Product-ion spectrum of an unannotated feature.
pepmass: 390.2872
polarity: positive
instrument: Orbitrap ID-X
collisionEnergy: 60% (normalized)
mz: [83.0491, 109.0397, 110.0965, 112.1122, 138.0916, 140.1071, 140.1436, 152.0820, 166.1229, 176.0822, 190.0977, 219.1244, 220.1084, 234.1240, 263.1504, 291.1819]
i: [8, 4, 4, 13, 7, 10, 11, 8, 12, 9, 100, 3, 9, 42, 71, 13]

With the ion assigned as [M+H]+, the free molecule has mass 390.2872 - 1.0073 = 389.2799.
Mass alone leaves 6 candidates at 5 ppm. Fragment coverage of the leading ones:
C18H36FN5O3 -0.8 ppm, 20%
C19H40N3O3P -2.1 ppm, 20%
C21H35N5O2 +2.2 ppm, 100%
C21H43NOS2 +3.4 ppm, 40%
Checked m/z 190.0977 again - fits C10H12N3O+ under C21H35N5O2, nothing fits under C21H43NOS2.
The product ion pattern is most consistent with C21H35N5O2 (mass error +2.2 ppm, RDBE 7).
Candidate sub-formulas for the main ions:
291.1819 C15H23N4O2+, loss of C6H13N
263.1504 C13H19N4O2+, loss of C8H17N
234.1240 C12H16N3O2+, loss of C9H20N2
190.0977 C10H12N3O+, loss of C11H24N2O
112.1122 C7H14N+, loss of C14H22N4O2
Each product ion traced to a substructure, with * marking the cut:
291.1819 *CCCNC(=O)CC1CCN(c2ccnc(OC)n2)CC1
263.1504 *CNC(=O)CC1CCN(c2ccnc(OC)n2)CC1
234.1240 *C(=O)CC1CCN(c2ccnc(OC)n2)CC1
190.0977 *C1CCN(c2ccnc(OC)n2)CC1
Identification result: 2-[1-(2-METHOXYPYRIMIDIN-4-YL)PIPERIDIN-4-YL]-N-[3-(4-METHYLPIPERIDIN-1-YL)PROPYL]ACETAMIDE (C21H35N5O2) with SMILES COc1nccc(N2CCC(CC(=O)NCCCN3CCC(C)CC3)CC2)n1.
